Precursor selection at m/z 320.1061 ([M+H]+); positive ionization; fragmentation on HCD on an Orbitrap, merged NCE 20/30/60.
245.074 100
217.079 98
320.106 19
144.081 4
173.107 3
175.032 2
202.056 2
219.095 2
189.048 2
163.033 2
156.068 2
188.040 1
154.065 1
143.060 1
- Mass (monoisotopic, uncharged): 319.0991
- Formula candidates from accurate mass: C15H17N3O3S (-0.7 ppm), C9H16F3N3O6 (-0.9 ppm), C23H13NO (-2.8 ppm), C10H20F3N3OS2 (-3.7 ppm); 30 CHNOPSFCl formulas within 5 ppm
- What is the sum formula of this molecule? C15H17N3O3S
- Precursor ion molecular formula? C15H18N3O3S+
- Major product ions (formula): 245.074 C13H13N2OS+, 217.079 C12H13N2S+, 144.081 C10H10N+
- Report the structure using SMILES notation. N#Cc1cc2c(nc1SCC(=O)NCC(=O)O)CCCCC2
